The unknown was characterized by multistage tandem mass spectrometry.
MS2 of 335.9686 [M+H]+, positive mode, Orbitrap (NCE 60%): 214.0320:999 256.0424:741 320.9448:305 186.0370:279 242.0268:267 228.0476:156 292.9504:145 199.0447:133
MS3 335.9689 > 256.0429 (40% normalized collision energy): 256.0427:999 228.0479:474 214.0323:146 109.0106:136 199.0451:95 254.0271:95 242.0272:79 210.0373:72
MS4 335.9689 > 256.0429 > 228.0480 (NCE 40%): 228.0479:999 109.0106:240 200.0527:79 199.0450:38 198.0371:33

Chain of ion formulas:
C14H11BrNO2S+ -(BrH)-> C14H10NO2S+ -(CO)-> C13H10NOS+
Question: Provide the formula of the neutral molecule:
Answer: C14H10BrNO2S
Question: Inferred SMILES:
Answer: COc1cc(-c2nc3ccccc3s2)cc(Br)c1O
